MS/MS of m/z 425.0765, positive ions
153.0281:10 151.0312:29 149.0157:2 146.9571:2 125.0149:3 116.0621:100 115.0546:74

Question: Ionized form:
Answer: [M+H]+
Question: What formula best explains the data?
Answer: C19H21ClN2O3S2
Question: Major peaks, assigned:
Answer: 151.0312 C9H8Cl+, 116.0621 C9H8+, 115.0546 C9H7+
Question: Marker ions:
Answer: 125.0149 = chlorobenzyl
Question: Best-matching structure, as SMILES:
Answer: O=C(N1CCC(NS(=O)(=O)c2cccs2)CC1)C1(c2ccc(Cl)cc2)CC1
Question: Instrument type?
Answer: Bruker timsTOF Pro 2
Question: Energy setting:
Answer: 60 eV
Question: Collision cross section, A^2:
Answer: 196.5
